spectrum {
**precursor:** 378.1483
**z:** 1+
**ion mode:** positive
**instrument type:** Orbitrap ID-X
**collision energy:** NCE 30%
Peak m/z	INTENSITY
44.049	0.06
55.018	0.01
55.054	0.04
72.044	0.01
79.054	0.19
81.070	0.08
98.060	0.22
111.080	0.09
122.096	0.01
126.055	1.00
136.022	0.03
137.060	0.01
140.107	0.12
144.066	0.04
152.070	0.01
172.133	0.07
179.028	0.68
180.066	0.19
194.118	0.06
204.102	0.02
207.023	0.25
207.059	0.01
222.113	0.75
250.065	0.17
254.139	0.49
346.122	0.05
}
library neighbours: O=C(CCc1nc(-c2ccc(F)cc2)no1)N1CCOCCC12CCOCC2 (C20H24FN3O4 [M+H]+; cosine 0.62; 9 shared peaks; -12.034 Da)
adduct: [M+H]+
formula: C18H23N3O4S
precursor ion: C18H24N3O4S+
fragments: 207.023 C9H7N2O2S+; 180.066 C9H10NO3+; 179.028 C8H7N2OS+; 126.055 C6H8NO2+; 98.060 C5H8NO+
smiles: COC1CCC2OCCN(C(=O)CCc3nc(-c4cccs4)no3)C2C1
